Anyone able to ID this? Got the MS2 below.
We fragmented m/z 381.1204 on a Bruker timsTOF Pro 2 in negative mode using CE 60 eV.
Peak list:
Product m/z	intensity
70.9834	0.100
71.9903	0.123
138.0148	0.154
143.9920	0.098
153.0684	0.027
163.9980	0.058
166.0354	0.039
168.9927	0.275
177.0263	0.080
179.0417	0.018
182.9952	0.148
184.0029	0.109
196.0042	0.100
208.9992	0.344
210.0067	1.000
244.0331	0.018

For [M-H]- the neutral molecule weighs 381.1204 + 1.0073 = 382.1277.
Tolerance 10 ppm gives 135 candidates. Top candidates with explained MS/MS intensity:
C11H19F5N4O5 +0.3 ppm, 87%
C17H20F2N4O2S +0.5 ppm, 100%
C11H22N6O7S +1.6 ppm, 90%
C12H18N10O3S -1.9 ppm, 100%
C13H19N8O4P +2.6 ppm, 86%
Candidates C17H20F2N4O2S and C12H18N10O3S share identical fragment coverage; final call C17H20F2N4O2S (+0.5 ppm, RDBE 9).
Reading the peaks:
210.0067 C9H4F2N2S-, loss of C8H15N2O2
208.9992 C9H3F2N2S-, loss of C8H16N2O2
196.0042 C9H4F2NS-, loss of C8H15N3O2
Cleaved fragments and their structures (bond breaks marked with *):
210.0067 *Nc1nc(-c2ccc(F)c(F)c2)cs1
208.9992 *Nc1nc(-c2ccc(F)c(F)c2)cs1
196.0042 *c1nc(-c2ccc(F)c(F)c2)cs1
Compound: CC(C)NC(=O)CN(C)CC(=O)Nc1nc(-c2ccc(F)c(F)c2)cs1; Formula: C17H20F2N4O2S
